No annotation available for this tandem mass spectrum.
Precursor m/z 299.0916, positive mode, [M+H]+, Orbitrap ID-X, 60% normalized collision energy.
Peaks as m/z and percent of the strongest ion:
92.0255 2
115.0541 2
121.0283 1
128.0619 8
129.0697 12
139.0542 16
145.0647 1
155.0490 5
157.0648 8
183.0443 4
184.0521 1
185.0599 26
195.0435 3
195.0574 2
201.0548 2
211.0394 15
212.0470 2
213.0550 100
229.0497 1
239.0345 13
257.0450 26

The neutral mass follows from [M+H]+ as 299.0916 - 1.0073 = 298.0843 Da.
My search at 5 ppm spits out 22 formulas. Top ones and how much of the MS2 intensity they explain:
C8H16FN4O5P +0.3 ppm, 97%
C17H14O5 +0.7 ppm, 99%
C15H16F2O2S +1.4 ppm, 96%
C10H14N6O3S -1.6 ppm, 99%
Rather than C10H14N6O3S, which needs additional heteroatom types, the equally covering C17H14O5 is selected (+0.7 ppm, RDBE 11).
With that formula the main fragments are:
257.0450 C14H9O5+, loss of propene (C3H6)
239.0345 C14H7O4+, loss of C3H8O
213.0550 C13H9O3+, loss of C4H6O2
211.0394 C13H7O3+, loss of C4H8O2
195.0435 C13H7O2+, loss of C4H8O3
185.0599 C12H9O2+, loss of C5H6O3
183.0443 C12H7O2+, loss of C5H8O3
Q: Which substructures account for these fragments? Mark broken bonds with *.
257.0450 *Oc1ccc2c(=O)c3cc(C(=O)O)ccc3oc2c1
239.0345 *c1ccc2c(=O)c3cc(C(=O)O)ccc3oc2c1
213.0550 *Oc1ccc2c(=O)c3cc(*)ccc3oc2c1
211.0394 *Oc1ccc2c(=O)c3cc(*)ccc3oc2c1
Record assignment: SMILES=CC(C)Oc1ccc2c(=O)c3cc(C(=O)O)ccc3oc2c1; formula=C17H14O5
